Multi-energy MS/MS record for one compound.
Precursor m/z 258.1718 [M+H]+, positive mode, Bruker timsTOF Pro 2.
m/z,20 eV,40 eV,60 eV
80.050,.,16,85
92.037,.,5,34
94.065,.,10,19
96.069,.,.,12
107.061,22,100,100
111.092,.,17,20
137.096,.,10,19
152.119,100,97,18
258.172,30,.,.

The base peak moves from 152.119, C8H14N3+, at the lowest energy to 107.061, C6H7N2+, at the highest.
- Annotated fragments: 152.119 C8H14N3+, 137.096 C7H11N3+, 107.061 C6H7N2+, 94.065 C6H8N+, 92.037 C5H4N2+, 80.050 C5H6N+
- Anyone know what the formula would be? C14H19N5
- Give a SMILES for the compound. c1(CC)cc(N(C)Cc2ccc(N)nc2)nc(C)n1
